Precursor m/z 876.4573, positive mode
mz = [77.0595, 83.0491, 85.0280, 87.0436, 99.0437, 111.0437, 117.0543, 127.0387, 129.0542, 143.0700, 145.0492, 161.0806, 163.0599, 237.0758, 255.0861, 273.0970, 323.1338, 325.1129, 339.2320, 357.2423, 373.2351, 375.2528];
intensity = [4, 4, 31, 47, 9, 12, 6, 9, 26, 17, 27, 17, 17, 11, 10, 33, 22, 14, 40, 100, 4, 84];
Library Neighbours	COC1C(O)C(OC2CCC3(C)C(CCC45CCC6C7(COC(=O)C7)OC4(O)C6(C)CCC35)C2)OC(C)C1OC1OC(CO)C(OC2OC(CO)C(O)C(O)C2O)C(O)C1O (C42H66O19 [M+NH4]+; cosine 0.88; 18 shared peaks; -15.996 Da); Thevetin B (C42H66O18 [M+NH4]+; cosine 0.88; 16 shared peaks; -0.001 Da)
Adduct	[M+NH4]+
Formula	C42H66O18
Rdbe	10
Class	Steroids and steroid derivatives / Steroid lactones
Groups	lactone; alcohol; methoxy; glycoside; steroid-type tetracycle
Smiles	COC1CC(OC2CCC3(C)C(CCC4C3CCC3(C)C(C5=CC(=O)OC5)C(O)CC43O)C2)OC(C)C1OC1OC(COC2OC(CO)C(O)C(O)C2O)C(O)C(O)C1O
Instrument	Orbitrap ID-X
Collision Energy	20% (normalized)
